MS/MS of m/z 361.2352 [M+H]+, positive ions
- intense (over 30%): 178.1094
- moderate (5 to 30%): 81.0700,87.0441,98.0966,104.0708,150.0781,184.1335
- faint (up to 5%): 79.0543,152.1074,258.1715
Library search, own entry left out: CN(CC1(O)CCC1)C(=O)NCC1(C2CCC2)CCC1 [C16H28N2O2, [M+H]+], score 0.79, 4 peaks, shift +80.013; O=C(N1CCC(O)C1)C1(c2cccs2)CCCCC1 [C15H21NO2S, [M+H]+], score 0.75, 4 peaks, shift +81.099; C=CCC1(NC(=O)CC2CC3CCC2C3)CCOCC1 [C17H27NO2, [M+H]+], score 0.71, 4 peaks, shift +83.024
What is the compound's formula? C18H28N6O2
Parent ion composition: C18H29N6O2+
Peak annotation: 258.1715 C14H20N5+, 184.1335 C10H18NO2+, 178.1094 C8H12N5+, 150.0781 C6H8N5+, 104.0708 C4H10NO2+, 98.0966 C6H12N+, 87.0441 C4H7O2+, 81.0700 C6H9+
What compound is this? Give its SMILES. CCn1cnc2c(N(C)C3CCC(NC(=O)CCOC)CC3)ncnc21
Which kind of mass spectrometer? Bruker timsTOF Pro 2
Collision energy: 40 eV
Collision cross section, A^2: 187.4
